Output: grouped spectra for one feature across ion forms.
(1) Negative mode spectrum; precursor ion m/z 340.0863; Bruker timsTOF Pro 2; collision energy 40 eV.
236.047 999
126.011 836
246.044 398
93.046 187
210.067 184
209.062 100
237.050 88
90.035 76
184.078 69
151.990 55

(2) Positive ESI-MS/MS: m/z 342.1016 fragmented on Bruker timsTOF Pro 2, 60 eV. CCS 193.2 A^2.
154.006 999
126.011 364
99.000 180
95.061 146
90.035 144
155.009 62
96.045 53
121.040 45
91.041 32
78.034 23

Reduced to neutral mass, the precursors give 341.0936 from 340.0863 as [M-H]-; 341.0943 from 342.1016 as [M+H]+.
Formula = C18H16ClN3O2
Fragments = from the [M-H]- precursor, 246.044 C12H9ClN3O-; 236.047 C13H6N3O2-; 210.067 C12H8N3O-; 126.011 C6H5ClN-; 93.046 C5H5N2-
Smiles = C#CCCCC(=O)Nc1ccc(C(=O)Nc2cccnc2)c(Cl)c1
